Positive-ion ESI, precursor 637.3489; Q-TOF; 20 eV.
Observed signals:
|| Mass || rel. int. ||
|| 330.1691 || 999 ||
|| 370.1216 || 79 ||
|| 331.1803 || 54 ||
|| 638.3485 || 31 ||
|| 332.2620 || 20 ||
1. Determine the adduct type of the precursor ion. [2M+Na]+
2. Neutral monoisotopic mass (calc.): 307.1784
3. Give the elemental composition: C17H25NO4
4. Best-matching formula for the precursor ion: C34H50N2NaO8+
